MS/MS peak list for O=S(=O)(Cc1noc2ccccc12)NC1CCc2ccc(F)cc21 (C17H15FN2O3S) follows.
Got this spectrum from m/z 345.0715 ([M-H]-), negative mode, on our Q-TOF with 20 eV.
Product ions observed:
345.070	670	C17H14FN2O3S-
297.104	93
281.108	744
148.045	143
134.061	999	C8H8NO-
133.048	271
118.031	679
117.035	88	C8H5O-
CCS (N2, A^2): 186.1
